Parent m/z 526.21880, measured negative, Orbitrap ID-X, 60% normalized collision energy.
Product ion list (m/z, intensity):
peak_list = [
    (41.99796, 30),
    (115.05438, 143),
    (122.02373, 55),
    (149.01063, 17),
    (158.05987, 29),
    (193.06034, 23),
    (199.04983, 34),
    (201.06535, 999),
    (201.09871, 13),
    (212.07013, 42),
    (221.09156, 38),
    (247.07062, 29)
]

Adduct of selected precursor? [M+HCOO]-. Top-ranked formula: C26H31N3O6. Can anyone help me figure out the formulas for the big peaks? 41.99796 CNO-. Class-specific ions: 41.99796 = cyanate. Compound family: Organic acids and derivatives > Carboxylic acids and derivatives > Amino acids, peptides, and analogues. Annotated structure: CC(NC(=O)C1Cc2ccccc2CN1C(=O)OC(C)(C)C)C(=O)Nc1ccc2c(c1)OCCO2.
